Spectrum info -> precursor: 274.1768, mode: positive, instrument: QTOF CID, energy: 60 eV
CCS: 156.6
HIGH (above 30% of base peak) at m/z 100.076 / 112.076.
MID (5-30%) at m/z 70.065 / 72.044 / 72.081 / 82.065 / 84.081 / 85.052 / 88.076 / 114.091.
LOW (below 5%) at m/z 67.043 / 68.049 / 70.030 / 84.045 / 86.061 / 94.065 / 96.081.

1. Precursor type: [M+H]+
2. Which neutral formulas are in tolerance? C12H23N3O4 (+2.4 ppm), C15H22F3N (-3.3 ppm), C12H24ClN5 (-9.2 ppm); 7 CHNOPSFCl formulas within 10 ppm
3. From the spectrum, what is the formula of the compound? C12H23N3O4
4. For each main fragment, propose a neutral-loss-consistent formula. 112.076 C6H10NO+, 100.076 C5H10NO+, 82.065 C5H8N+
5. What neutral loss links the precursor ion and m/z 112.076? C6H14N2O3
6. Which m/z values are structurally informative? 100.076 = methylene-morpholinium
7. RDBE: 3
8. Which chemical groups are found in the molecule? amide; methoxy; tertiary amine; morpholine
9. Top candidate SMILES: C(=O)(CCOC)N(CC(N)=O)CC1CN(C)CCO1
